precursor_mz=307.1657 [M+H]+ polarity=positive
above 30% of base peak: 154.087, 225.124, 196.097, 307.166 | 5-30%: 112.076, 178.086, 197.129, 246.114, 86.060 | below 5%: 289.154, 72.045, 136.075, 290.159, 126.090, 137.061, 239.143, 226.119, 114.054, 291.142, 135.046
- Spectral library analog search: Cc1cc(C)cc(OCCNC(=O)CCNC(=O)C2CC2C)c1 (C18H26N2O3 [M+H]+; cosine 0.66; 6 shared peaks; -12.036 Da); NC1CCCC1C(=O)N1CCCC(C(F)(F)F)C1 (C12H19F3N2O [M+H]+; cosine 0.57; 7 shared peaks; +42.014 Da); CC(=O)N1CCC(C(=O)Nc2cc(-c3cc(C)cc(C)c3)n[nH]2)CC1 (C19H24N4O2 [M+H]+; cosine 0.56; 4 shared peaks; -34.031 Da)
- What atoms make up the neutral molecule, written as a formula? C16H22N2O4
- Note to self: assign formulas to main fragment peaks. 225.124 C11H17N2O3+, 196.097 C10H14NO3+, 178.086 C10H12NO2+, 154.087 C8H12NO2+, 112.076 C6H10NO+
- Inferred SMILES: O=C1CCCCC(CC(=O)N2CCOC(c3ccco3)C2)N1
- MS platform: Bruker timsTOF Pro 2
- CE: 20 eV
- Collision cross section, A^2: 173.9
